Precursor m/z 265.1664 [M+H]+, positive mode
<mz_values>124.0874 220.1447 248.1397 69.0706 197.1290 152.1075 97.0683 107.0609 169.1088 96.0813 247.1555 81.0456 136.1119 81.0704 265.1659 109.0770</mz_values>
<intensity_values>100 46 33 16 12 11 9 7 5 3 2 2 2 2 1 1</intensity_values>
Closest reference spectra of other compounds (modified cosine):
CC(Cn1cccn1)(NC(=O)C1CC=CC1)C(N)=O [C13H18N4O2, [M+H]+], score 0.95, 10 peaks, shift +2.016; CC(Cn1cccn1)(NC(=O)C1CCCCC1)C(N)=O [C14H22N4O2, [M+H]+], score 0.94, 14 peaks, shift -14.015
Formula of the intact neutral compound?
C13H20N4O2
functional_groups:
amide; pyrazole
Structural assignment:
CC(Cn1cccn1)(NC(=O)C1CCCC1)C(N)=O
Instrument:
Bruker timsTOF Pro 2
Which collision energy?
stepped 20/40/60 eV
CCS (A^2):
160.1
